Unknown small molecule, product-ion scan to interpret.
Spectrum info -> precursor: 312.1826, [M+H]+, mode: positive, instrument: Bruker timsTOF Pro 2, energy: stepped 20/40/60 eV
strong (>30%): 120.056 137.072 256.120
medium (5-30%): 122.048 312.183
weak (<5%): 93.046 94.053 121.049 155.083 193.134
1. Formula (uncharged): C17H21N5O
2. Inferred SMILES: CC(C)c1cc(C(=O)Nc2ccncc2C#N)nn1C(C)(C)C
